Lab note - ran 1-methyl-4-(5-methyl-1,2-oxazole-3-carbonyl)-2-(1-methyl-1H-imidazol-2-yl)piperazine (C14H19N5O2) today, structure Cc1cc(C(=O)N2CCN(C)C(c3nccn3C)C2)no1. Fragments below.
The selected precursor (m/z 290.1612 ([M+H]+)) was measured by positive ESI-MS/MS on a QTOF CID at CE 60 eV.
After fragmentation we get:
mz,intensity,formula
70.065,7,C4H8N+
81.045,9,C4H5N2+
82.053,7,C4H6N2+
83.060,99,C4H7N2+
95.060,8,C5H7N2+
97.076,37,C5H9N2+
98.084,100,C5H10N2+
109.076,4,C6H9N2+
110.023,8,C5H4NO2+
122.071,6,C6H8N3+
150.067,20,C7H8N3O+
165.090,6,
CCS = 162.7
